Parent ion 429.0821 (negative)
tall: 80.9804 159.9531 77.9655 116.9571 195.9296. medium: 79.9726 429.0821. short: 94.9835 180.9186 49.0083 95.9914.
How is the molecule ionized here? [M-H]-. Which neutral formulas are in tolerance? C17H23ClN4O3S2 (-1.5 ppm), C13H20ClFN4O9 (-2.1 ppm), C15H14ClF3N8O2 (+3.1 ppm), C16H22Cl2F2N2O5 (+4.6 ppm); 162 CHNOPSFCl formulas within 5 ppm. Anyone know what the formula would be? C17H23ClN4O3S2. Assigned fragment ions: 159.9531 C4H2NO2S2-, 80.9804 C4HS-, 77.9655 NO2S-. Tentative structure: Cc1cc(NC(=O)C2CCN(S(=O)(=O)c3ccc(Cl)s3)CC2)n(C(C)C)n1. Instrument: Orbitrap ID-X, MSn scans merged into one pseudo-MS2. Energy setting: stepped or merged NCE 20/40/45/60.
